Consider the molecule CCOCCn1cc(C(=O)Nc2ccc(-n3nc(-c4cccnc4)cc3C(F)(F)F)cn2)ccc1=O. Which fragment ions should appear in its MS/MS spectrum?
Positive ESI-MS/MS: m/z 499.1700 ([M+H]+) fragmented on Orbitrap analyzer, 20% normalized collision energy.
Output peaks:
122.0599 9
168.1021 10
194.0814 100
453.1285 20
499.1699 59
